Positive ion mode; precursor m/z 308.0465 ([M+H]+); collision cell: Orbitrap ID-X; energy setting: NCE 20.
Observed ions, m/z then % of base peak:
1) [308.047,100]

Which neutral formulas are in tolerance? C13H11Cl2N5 (+0.2 ppm), C9H16Cl2FNO5 (+0.9 ppm), C10H7FN7O2P (+3.0 ppm); 34 CHNOPSFCl formulas within 5 ppm
Empirical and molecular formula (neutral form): C13H11Cl2N5
